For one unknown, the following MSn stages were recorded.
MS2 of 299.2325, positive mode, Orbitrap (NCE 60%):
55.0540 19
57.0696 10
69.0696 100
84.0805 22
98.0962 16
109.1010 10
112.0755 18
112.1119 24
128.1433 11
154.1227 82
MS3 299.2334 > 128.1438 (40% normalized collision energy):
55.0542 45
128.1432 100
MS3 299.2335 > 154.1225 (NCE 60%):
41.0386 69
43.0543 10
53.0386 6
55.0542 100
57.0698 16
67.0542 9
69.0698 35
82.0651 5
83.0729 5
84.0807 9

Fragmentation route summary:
C16H31N2O3+ -(C8H13NO3)-> C8H18N+
C16H31N2O3+ -(C7H15NO2)-> C9H16NO+
- What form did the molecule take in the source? [M+H]+
- Formula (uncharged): C16H30N2O3
- Propose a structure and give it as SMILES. C1COCCC1(O)CCNC(=O)N1CCCC(C)(C)CC1
